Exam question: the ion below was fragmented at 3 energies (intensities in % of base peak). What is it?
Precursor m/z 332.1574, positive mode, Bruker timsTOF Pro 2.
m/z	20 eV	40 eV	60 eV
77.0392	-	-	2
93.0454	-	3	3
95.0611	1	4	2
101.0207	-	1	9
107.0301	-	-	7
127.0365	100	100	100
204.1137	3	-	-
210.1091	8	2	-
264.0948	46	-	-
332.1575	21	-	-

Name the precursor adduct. [M+H]+
Major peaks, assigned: 264.0948 C13H12F2N3O+; 127.0365 C7H5F2+
Composition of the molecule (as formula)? C18H19F2N3O
Best-matching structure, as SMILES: Cc1cnc(C(=O)N(Cc2c(F)cccc2F)C2CCCC2)cn1
